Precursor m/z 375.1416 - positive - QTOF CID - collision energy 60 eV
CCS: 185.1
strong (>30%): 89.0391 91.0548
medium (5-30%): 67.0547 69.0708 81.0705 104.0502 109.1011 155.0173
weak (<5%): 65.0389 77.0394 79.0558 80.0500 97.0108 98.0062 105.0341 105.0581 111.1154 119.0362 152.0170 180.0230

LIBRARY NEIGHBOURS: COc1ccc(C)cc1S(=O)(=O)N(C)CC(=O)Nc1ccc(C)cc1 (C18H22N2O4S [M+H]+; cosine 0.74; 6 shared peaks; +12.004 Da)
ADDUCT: [M+H]+
CANDIDATE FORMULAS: C16H26N2O4S2 (+2.5 ppm), C12H22F3N4O4P (+3.3 ppm), C18H22ClF3N2O (-7.9 ppm), C15H25ClF2O6 (+9.5 ppm); 115 CHNOPSFCl formulas within 10 ppm
FORMULA: C16H26N2O4S2
FRAGMENTS: 91.0548 C7H7+, 89.0391 C7H5+, 69.0708 C5H9+
DIAGNOSTIC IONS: 91.0548 = benzyl/tropylium; 77.0394 = phenyl
RDBE: 5
SMILES: CNS(=O)(=O)c1cccc(CNS(=O)(=O)CC2(C)CCCCC2)c1
